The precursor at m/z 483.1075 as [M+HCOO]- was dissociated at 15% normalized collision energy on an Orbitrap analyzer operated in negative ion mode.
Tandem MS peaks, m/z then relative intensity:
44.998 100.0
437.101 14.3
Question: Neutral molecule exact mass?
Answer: 438.1095
Question: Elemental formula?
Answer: C22H19ClN4O4
Question: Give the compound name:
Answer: 2-{4-[(4-chloro-3-[1,3]oxazolo[4,5-b]pyridin-2-ylanilino)methyl]-2-methoxyphenoxy}acetamide
Question: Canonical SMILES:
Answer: COc1cc(CNc2ccc(Cl)c(-c3nc4ncccc4o3)c2)ccc1OCC(N)=O
